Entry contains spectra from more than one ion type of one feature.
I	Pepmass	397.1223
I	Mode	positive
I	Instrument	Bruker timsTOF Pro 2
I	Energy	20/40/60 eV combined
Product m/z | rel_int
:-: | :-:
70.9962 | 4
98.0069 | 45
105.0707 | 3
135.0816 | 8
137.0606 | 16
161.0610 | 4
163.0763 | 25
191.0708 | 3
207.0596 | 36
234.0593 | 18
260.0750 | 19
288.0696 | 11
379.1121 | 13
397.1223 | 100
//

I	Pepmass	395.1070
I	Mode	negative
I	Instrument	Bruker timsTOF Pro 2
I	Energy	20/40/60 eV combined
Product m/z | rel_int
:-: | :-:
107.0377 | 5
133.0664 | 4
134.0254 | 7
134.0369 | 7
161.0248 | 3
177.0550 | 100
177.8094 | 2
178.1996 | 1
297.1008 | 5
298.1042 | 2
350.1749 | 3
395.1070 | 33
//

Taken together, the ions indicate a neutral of 396.1150 from 397.1223 as [M+H]+; 396.1143 from 395.1070 as [M-H]-.
Formula	C21H20N2O4S
Fragments	from the [M+H]+ precursor, 260.0750 C14H14NO2S+, 207.0596 C10H11N2OS+, 163.0763 C10H11O2+, 137.0606 C8H9O2+, 98.0069 C4H4NS+
Smiles	COc1ccc2c(c1)OCC(C(=O)Nc1cccc(OCc3cscn3)c1)C2
Name	7-methoxy-N-{3-[(1,3-thiazol-4-yl)methoxy]phenyl}-3,4-dihydro-2H-1-benzopyran-3-carboxamide
